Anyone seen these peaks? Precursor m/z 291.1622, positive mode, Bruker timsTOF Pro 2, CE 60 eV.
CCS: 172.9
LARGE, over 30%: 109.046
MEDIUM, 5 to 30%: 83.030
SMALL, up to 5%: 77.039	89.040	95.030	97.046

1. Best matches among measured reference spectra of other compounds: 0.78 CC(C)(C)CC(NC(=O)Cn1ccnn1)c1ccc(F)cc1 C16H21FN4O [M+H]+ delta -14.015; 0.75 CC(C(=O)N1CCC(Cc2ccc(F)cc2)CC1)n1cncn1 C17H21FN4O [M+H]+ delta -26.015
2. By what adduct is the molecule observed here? [M+H]+
3. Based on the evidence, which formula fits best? C15H19FN4O
4. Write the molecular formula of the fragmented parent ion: C15H20FN4O+
5. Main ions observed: 109.046 C7H6F+
6. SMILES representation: CC(C)(C)N(Cc1ccc(F)cc1)C(=O)Cn1ccnn1
